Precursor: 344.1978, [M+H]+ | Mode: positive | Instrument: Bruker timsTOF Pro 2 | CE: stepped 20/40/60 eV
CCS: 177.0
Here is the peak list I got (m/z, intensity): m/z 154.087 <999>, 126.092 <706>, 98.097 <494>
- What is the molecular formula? C19H25N3O3
- Translate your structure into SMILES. COc1ccc2[nH]cc(CCNC(=O)CN3CCCCCC3=O)c2c1
